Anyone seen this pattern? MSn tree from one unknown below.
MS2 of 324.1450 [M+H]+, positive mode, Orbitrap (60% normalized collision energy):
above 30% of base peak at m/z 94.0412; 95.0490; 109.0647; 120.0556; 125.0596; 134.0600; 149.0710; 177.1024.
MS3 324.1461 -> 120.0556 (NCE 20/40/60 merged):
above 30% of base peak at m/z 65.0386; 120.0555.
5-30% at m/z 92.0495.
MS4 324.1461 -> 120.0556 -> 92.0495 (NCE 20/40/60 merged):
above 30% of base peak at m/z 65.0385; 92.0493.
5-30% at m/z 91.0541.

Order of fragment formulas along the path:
C17H18N5O2+ -(C11H12N2O2)-> C6H6N3+ -(N2)-> C6H6N+
{"formula": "C17H17N5O2", "name": "2-(1H-1,2,3-benzotriazol-1-yl)-N'-(3-methoxybenzylidene)propanohydrazide", "smiles": "COc1cccc(C=NNC(=O)C(C)n2nnc3ccccc32)c1"}
